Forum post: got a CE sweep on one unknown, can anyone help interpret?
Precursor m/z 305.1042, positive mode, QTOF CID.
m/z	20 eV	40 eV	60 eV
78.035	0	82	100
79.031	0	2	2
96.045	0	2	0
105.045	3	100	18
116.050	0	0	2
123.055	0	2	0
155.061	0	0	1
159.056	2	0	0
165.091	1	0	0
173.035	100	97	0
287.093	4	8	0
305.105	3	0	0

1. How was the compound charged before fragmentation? [M+H]+
2. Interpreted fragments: 173.035 C9H5N2O2+
3. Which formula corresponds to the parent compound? C17H12N4O2
4. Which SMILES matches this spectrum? O=C(Nc1cccc2[nH]ccc12)c1cnc2ccccn2c1=O
5. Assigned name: N-(1H-indol-4-yl)-4-oxo-4H-pyrido[1,2-a]pyrimidine-3-carboxamide
